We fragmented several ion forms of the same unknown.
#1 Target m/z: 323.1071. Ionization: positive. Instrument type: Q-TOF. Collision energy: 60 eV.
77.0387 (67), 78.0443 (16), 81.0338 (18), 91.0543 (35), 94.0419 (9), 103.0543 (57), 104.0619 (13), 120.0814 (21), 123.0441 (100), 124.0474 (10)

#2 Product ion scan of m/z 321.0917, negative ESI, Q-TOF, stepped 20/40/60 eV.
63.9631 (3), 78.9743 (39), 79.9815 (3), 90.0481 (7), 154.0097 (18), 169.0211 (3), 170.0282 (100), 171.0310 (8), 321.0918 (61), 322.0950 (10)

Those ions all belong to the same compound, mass 322.0998 from 323.1071 as [M+H]+; 322.0990 from 321.0917 as [M-H]-.
{"formula": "C15H18N2O4S", "fragments": "from the [M-H]- precursor, 170.0282 C7H8NO2S-, 169.0211 C7H7NO2S-, 154.0097 C7H6O2S-, 90.0481 C7H6-, 78.9743 HNO2S-", "smiles": "Cc1cc(C(=O)NCCc2ccc(S(N)(=O)=O)cc2)c(C)o1"}
